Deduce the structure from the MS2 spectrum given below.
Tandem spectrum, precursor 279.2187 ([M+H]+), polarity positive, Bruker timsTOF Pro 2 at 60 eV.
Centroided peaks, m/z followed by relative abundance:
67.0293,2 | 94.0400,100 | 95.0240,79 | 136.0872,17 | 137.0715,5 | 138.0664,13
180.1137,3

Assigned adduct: [M+H]+. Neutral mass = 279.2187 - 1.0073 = 278.2114 Da.
My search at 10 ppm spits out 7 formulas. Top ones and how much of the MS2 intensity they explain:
C15H26N4O +2.7 ppm, 100%
C13H31N2O2P -3.2 ppm, 61%
C14H31ClN2O -3.8 ppm, 1%
C8H23FN10 +8.3 ppm, 4%
Since C15H26N4O explains more fragment intensity than any rival, it was chosen (+2.7 ppm, RDBE 5).
Product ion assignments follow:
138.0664 C6H8N3O+, loss of C9H19N
137.0715 C7H9N2O+, loss of C8H18N2
136.0872 C7H10N3+, loss of C8H17NO
95.0240 C4H3N2O+, loss of C11H24N2
94.0400 C4H4N3+, loss of C11H23NO
Structural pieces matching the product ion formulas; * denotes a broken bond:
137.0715 *C(=O)c1ccn(C(C)C)n1
95.0240 *C(=O)c1ccn(*)n1
Identified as CC(C)n1ccc(C(=O)NCCN2CCCC2(C)C)n1 (molecular formula C15H26N4O).
